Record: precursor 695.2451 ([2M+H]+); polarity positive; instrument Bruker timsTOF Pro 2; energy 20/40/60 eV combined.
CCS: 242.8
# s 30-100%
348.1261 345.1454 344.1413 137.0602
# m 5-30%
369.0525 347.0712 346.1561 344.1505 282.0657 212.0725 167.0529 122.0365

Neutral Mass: 347.1191
Precursor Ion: C36H43N2O8S2+
Fragments: 348.1261 C18H22NO4S+; 212.0725 C10H14NO2S+; 167.0529 C9H11OS+; 137.0602 C8H9O2+; 122.0365 C7H6O2+
Formula: C18H21NO4S
Rdbe: 9
Groups: amide, phenol, methoxy, thioether, benzene ring
Smiles: COc1ccc(SC(C)C(=O)NCc2ccc(O)c(OC)c2)cc1
